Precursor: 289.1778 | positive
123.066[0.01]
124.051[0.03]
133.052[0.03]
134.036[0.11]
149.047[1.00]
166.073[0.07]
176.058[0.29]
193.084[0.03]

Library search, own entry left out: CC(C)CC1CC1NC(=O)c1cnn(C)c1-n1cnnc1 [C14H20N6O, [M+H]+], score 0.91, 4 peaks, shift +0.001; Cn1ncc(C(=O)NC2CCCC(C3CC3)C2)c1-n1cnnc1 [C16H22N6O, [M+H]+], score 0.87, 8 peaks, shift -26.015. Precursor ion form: [M+H]+. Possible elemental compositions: C14H20N6O (+2.3 ppm), C14H28N2S2 (+3.9 ppm), C13H24N2O5 (+6.9 ppm), C16H29ClS (+9.3 ppm), C11H24N6OS (-9.4 ppm); 15 CHNOPSFCl formulas within 10 ppm. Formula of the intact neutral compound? C14H20N6O. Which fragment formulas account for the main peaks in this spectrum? 193.084 C7H9N6O+; 176.058 C7H6N5O+; 134.036 C6H4N3O+; 124.051 C5H6N3O+. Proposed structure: CC(C)C1(CNC(=O)c2cnn(C)c2-n2cnnc2)CC1. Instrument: Bruker timsTOF Pro 2. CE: 40 eV. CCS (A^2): 176.2.
